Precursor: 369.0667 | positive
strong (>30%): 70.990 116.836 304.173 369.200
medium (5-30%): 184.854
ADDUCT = [M+H]+
CANDIDATE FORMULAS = C16H17ClN2O4S (-0.9 ppm), C14H22ClO5PS (-5.4 ppm), C12H19Cl2N4O3P (+6.1 ppm), C11H23Cl2O7P (+9.7 ppm); 172 CHNOPSFCl formulas within 10 ppm
FORMULA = C16H17ClN2O4S
INSTRUMENT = Bruker timsTOF Pro 2
COLLISION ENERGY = 20 eV
CCS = 203.2
